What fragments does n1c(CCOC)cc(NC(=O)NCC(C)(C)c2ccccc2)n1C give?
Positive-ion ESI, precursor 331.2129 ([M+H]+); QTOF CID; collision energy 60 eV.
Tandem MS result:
150.067 / 83 C7H8N3O+
124.087 / 100 C6H10N3+
109.064 / 50
107.061 / 22 C6H7N2+
95.061 / 26 C5H7N2+
93.045 / 10 C5H5N2+
91.054 / 14
83.061 / 21 C4H7N2+
83.024 / 10
82.052 / 11 C4H6N2+
80.050 / 37 C5H6N+
Collision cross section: 184.7
